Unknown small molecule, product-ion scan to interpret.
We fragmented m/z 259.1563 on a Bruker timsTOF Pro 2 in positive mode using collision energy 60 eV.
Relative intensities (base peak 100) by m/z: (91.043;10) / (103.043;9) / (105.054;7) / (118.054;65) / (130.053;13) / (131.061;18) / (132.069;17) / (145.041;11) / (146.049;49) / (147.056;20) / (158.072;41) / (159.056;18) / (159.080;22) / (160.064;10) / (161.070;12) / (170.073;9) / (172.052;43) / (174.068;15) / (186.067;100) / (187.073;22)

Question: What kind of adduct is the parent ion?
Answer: [M+H]+
Question: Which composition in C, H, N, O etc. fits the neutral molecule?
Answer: C14H18N4O
Question: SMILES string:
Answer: COc1cccc2ncnc(N3CCN(C)CC3)c12
